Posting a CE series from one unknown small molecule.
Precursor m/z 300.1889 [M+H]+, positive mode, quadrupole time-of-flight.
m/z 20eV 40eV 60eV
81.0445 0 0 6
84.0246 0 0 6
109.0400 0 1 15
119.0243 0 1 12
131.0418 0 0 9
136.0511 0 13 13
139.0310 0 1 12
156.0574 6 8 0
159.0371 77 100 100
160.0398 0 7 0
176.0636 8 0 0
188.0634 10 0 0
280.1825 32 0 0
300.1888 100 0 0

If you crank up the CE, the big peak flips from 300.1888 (C15H24F2N3O+) to 159.0371 (C6H5F2N2O+).
formula	C15H23F2N3O
smiles	Cn1ncc(C(=O)N2CC(C)(C)CCC2(C)C)c1C(F)F
